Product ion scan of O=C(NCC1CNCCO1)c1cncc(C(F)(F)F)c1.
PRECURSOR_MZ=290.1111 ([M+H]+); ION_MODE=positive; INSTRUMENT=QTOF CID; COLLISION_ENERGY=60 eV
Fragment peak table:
#|m/e|abundance|annotation
1|75.0050|6|
2|80.0502|3|
3|82.0661|3|C5H8N+
4|99.0047|2|
5|100.0764|4|C5H10NO+
6|119.0112|7|
7|126.0157|47|
8|146.0219|100|C6H3F3N+
9|148.0375|2|C6H5F3N+
10|164.0320|2|
11|174.0168|9|C7H3F3NO+
CCS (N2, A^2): 167.2
